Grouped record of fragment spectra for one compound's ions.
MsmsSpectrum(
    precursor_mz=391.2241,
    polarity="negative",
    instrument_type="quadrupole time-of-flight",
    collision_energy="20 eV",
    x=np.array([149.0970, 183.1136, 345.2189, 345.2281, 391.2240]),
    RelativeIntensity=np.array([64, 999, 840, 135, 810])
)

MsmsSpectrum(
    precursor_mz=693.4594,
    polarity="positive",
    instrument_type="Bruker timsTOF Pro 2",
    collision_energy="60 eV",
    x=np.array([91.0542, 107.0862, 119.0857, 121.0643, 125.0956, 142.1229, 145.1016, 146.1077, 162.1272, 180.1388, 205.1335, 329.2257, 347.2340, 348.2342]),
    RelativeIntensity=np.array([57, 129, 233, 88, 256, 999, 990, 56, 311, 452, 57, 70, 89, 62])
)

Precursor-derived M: 346.2259 from 391.2241 as [M+HCOO]-, 346.2261 from 693.4594 as [2M+H]+.
1. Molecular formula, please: C20H30N2O3
2. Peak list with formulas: from the [2M+H]+ precursor, 180.1388 C11H18NO+; 162.1272 C11H16N+; 145.1016 C11H13+; 142.1229 C8H16NO+; 125.0956 C8H13O+
3. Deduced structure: CC(O)CC(CNC(=O)NC1CCCC2OCCC12)c1ccccc1
